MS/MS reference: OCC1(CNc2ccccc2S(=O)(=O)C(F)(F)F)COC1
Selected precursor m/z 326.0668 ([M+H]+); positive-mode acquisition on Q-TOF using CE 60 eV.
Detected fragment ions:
mz,intensity
157.0916,6
156.0825,21
156.0793,4
144.0805,25
143.0737,8
142.0666,5
130.0653,19
129.0690,3
127.0549,3
118.0666,4
117.0585,7
115.0558,10
106.0657,15
104.0505,100
93.0578,3
79.0535,3
78.0461,15
77.0386,17
CCS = 161.0
